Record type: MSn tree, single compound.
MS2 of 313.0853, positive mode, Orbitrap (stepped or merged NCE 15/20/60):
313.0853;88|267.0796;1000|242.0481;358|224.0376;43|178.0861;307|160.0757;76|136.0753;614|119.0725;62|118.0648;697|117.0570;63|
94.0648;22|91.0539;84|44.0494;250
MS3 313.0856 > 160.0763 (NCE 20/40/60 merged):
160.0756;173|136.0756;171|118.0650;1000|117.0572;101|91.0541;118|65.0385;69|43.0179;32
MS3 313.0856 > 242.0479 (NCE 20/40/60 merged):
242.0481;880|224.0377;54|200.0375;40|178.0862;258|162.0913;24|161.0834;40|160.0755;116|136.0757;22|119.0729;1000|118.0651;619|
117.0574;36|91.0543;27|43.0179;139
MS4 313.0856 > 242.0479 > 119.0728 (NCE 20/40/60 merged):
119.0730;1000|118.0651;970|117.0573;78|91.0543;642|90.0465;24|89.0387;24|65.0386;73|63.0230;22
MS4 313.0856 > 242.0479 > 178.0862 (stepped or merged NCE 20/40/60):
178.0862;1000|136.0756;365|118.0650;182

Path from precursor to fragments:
C13H17N2O5S+ -(C3H7NO4S)-> C10H10NO+
C13H17N2O5S+ -(C3H5NO)-> C10H12NO4S+ -(C2H3O4S)-> C8H9N+
Q: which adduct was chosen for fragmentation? [M+H]+. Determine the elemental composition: C13H16N2O5S. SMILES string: CC(=O)N1CCc2ccc(S(=O)(=O)N(C)CC(=O)O)cc21.
